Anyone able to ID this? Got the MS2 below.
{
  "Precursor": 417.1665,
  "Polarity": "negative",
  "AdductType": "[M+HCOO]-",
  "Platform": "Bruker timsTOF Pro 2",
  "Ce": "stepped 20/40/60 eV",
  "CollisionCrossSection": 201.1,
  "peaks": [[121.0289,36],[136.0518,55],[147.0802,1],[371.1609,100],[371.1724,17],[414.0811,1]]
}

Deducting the [M+HCOO]- adduct from the precursor gives 417.1665 - 44.9982 = 372.1683 Da.
formula_candidates=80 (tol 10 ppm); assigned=C20H24N2O5; error=-0.6 ppm; rdbe=10
Fragment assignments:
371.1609 C20H23N2O5-, loss of formic acid from the adduct (CH2O2)
136.0518 C8H8O2-, loss of C13H17N2O5
121.0289 C7H5O2-, loss of C14H20N2O5
Best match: 2-(3,4-dimethoxyphenyl)-N-[1-(furan-3-carbonyl)piperidin-4-yl]acetamide (C20H24N2O5), SMILES COc1ccc(CC(=O)NC2CCN(C(=O)c3ccoc3)CC2)cc1OC
